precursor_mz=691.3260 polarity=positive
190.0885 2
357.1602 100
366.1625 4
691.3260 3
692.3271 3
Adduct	[2M+Na]+
Formula	C18H23FN2O3
Rdbe	8
Groups	amide, benzene ring, morpholine, aryl fluoride
Smiles	CC(=O)N1CCOCC1C(=O)NC1CCCC1c1ccc(F)cc1
Instrument	Bruker timsTOF Pro 2
Collision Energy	stepped 20/40/60 eV
Ccs	245.2
